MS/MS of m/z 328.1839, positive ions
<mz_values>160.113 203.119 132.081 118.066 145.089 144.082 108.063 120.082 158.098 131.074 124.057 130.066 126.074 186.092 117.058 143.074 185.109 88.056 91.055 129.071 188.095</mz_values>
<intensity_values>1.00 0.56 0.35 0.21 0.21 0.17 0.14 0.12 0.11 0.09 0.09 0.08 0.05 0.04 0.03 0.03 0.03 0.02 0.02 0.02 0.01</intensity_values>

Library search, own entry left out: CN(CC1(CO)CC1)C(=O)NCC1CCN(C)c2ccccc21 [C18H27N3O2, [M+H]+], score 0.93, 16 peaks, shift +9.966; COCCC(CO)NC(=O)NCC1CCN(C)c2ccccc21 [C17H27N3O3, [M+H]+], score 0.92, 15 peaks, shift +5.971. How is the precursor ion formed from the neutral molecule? [M+H]+. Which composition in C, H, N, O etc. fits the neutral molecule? C16H23F2N3O2. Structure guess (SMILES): CN1CCC(CNC(=O)N(CCO)CC(F)F)c2ccccc21. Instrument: Bruker timsTOF Pro 2. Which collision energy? 40 eV. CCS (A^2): 167.1.
